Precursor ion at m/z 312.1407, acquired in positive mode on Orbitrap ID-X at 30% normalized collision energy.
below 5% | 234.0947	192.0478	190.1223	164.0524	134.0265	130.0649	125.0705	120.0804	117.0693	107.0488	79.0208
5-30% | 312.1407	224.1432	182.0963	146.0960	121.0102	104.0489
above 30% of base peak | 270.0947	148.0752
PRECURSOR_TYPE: [M+H]+
Precursor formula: C19H22NOS+
For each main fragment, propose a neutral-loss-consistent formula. 270.0947 C16H16NOS+; 224.1432 C16H18N+; 182.0963 C13H12N+; 164.0524 C9H10NS+; 148.0752 C9H10NO+; 146.0960 C10H12N+; 121.0102 C7H5S+; 104.0489 C7H6N+
Determine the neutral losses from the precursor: C3H6 (propene) to 270.0947
Best-fit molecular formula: C19H21NOS
What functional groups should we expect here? lactam, thioether, benzene ring
Predicted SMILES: c1cccc(C2SC(C)C(=O)N2c2ccc(C(C)C)cc2)c1
Name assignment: 3-(4-isopropylphenyl)-5-methyl-2-phenyl-1,3-thiazolidin-4-one
